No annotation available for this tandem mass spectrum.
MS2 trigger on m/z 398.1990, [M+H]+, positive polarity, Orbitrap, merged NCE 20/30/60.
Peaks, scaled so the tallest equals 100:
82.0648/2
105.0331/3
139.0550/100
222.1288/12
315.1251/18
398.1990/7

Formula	C21H24FN5O2
Smiles	COc1ccc(CN2CCC(Oc3ncc(-c4cnn(C)c4)cn3)CC2)cc1F
